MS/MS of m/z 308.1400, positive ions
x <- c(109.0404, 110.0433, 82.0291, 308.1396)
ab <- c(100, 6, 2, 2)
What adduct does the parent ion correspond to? [M+H]+
exact_mass_neutral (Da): 307.1321
Which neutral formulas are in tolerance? C15H18FN3O3 (-1.6 ppm), C18H17N3O2 (+2.1 ppm), C15H21ClF3N (+4.1 ppm), C13H23FNO4P (-7.0 ppm), C9H20F3N3O5 (-9.1 ppm); 31 CHNOPSFCl formulas within 10 ppm
Formula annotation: C18H17N3O2
Which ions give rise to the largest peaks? 109.0404 C5H5N2O+
Best-matching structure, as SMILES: Cc1ccc(Oc2ccccc2NC(=O)c2cnn(C)c2)cc1
Library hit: 1-methyl-N-[2-(4-methylphenoxy)phenyl]-1H-pyrazole-4-carboxamide
Instrument: Bruker timsTOF Pro 2
Collision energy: stepped 20/40/60 eV
Collision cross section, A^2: 175.6
